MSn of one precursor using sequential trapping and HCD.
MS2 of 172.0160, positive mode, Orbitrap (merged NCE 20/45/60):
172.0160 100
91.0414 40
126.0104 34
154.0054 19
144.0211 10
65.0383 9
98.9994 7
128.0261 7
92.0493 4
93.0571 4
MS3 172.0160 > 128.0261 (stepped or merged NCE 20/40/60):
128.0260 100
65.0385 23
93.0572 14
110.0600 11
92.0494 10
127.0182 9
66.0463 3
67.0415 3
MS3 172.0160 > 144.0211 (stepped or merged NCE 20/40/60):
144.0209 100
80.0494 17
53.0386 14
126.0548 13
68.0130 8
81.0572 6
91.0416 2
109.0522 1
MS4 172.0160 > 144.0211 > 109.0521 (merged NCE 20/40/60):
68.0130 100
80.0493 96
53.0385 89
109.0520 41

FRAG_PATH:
C7H7ClNO2+ -(CO2)-> C6H7ClN+
C7H7ClNO2+ -(CO)-> C6H7ClNO+ -(Cl)-> C6H7NO+
{"adduct": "[M+H]+", "formula": "C7H6ClNO2", "name": "5-Chloro-4-methylnicotinic acid", "smiles": "Cc1c(Cl)cncc1C(=O)O"}
